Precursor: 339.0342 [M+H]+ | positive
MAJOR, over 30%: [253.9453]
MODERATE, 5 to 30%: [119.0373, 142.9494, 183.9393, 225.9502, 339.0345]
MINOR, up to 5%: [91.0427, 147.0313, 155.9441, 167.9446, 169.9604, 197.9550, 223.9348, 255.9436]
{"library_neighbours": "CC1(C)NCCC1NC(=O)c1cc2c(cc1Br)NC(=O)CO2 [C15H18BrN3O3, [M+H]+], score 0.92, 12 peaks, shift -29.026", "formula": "C14H15BrN2O3", "groups": "amide; lactam; benzene ring; aryl bromide", "name": "6-bromo-N-methyl-N-(2-methylprop-2-en-1-yl)-3-oxo-3,4-dihydro-2H-1,4-benzoxazine-7-carboxamide", "smiles": "C(=C)(C)CN(C)C(=O)c1cc2c(cc1Br)NC(=O)CO2", "instrument": "Bruker timsTOF Pro 2", "collision_energy": "stepped 20/40/60 eV", "ccs": "167.2"}
